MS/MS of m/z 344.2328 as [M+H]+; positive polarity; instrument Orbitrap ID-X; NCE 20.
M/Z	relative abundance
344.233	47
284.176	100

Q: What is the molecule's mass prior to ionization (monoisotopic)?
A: 343.2260
Q: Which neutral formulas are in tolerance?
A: C17H33ClF3N (+0.5 ppm), C20H29N3O2 (-1.3 ppm), C11H31FN7O2P (-1.6 ppm), C13H26FN9O (+3.2 ppm), C17H30FN3O3 (-4.7 ppm); 11 CHNOPSFCl formulas within 5 ppm
Q: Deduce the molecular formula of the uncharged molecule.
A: C20H29N3O2
Q: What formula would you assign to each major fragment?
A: 284.176 C17H22N3O+
